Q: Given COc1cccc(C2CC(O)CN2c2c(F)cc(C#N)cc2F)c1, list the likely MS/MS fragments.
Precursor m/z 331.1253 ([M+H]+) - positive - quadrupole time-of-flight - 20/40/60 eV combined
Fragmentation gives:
# s (>30%)
144.0581, 159.0815, 179.0423
# m (5-30%)
115.0551, 116.0627, 127.0553, 129.0702, 152.0315, 167.0428, 197.0534, 313.1155
# w (<5%)
77.0392, 91.0548, 105.0705, 121.0658, 135.0814, 147.0815
